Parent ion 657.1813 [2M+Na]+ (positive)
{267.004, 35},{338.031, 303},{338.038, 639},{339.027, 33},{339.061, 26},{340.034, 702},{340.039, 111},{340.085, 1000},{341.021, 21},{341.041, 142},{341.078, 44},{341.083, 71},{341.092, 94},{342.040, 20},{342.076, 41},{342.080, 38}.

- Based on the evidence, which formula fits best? C14H15N5O2S
- Which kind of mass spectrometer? Bruker timsTOF Pro 2
- CE: 40 eV
- CCS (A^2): 236.4
